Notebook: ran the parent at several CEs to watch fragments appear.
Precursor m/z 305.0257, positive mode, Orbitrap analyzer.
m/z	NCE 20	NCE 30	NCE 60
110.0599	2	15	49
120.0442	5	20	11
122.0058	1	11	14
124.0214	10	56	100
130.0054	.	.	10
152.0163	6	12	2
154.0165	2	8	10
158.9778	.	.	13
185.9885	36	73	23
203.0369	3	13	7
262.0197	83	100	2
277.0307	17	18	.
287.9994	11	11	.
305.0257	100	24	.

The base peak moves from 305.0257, C13H10ClN4OS+, at the lowest energy to 124.0214, C6H6NS+, at the highest.
Q: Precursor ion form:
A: [M+H]+
Q: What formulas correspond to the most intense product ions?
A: 287.9994 C13H7ClN3OS+, 277.0307 C12H10ClN4S+, 185.9885 C6H5ClN3S+, 124.0214 C6H6NS+, 122.0058 C6H4NS+
Q: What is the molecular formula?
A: C13H9ClN4OS
Q: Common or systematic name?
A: 7-chloro-2-[(2-pyridinylmethyl)sulfanyl]-4H-pyrido[1,2-a][1,3,5]triazin-4-one
Q: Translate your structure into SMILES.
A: O=c1nc(SCc2ccccn2)nc2ccc(Cl)cn12
